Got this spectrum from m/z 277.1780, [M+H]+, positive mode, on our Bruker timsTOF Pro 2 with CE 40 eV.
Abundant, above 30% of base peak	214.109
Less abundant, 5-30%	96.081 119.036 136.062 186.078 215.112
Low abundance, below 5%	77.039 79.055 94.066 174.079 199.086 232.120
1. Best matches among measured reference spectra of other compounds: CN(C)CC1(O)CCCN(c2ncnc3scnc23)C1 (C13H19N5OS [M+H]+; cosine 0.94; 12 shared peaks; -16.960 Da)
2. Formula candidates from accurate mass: C10H21FN6O2 (-1.0 ppm), C13H20N6O (+3.1 ppm), C18H22F2 (+6.4 ppm), C8H20F4N6 (+7.8 ppm); 12 CHNOPSFCl formulas within 10 ppm
3. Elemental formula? C13H20N6O
4. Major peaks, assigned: 214.109 C11H12N5+, 186.078 C9H8N5+, 136.062 C5H6N5+
5. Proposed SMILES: CN(C)CC1(O)CCCN(c2ncnc3[nH]ncc23)C1
